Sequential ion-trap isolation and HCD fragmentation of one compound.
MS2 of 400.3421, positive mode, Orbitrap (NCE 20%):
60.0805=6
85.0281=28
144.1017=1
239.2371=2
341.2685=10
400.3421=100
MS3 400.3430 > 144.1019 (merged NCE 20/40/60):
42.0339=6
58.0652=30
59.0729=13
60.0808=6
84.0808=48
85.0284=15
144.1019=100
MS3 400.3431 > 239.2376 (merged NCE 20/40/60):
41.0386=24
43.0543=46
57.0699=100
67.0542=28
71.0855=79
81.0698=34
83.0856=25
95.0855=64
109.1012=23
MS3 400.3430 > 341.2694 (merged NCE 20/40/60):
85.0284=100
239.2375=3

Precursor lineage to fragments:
C23H46NO4+ -(C16H32O2)-> C7H14NO2+
C23H46NO4+ -(C7H15NO3)-> C16H31O+
C23H46NO4+ -(C3H9N)-> C20H37O4+
Give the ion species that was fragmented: [M]+
Anyone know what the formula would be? C23H46NO4+
Biosynthetic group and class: Fatty acids > Fatty esters
Q: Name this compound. Palmitoylcarnitine
Inferred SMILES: CCCCCCCCCCCCCCCC(=O)OC(CC(=O)O)C[N+](C)(C)C
Which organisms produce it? Homo sapiens
